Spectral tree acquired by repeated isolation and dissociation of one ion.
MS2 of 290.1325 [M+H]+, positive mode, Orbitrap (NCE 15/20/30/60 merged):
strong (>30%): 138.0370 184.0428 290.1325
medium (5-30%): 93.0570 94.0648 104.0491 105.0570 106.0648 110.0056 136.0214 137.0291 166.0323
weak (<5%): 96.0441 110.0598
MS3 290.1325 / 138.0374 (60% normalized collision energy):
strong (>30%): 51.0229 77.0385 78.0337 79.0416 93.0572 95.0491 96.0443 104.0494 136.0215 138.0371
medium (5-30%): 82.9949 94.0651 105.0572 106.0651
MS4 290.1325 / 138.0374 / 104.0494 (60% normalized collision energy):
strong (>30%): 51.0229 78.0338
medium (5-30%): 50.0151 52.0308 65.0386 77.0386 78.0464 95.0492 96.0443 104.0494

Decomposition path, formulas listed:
C15H20N3OS+, minus C8H12N2O gives C7H8NS+, minus H2S gives C7H6N+
Chemical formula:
C15H19N3OS
Structure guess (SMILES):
n1cccc(SCC)c1C(=O)N1CCC(C)(C#N)CC1
